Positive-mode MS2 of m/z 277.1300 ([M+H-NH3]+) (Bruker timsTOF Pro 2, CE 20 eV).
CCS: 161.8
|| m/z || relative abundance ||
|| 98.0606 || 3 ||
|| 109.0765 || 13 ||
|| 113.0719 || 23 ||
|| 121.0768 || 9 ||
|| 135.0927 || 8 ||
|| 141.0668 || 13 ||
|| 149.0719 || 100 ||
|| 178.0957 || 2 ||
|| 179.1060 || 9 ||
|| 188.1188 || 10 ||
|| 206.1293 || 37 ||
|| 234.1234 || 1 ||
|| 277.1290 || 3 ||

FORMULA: C13H19N5O3
GROUPS: amide, tertiary amine, urea, pyridine
SMILES: Cc1cccc(NC(=O)CN(C)C(C)C(=O)NC(N)=O)n1
NAME: 2-{[1-(carbamoylamino)-1-oxopropan-2-yl](methyl)amino}-N-(6-methylpyridin-2-yl)acetamide
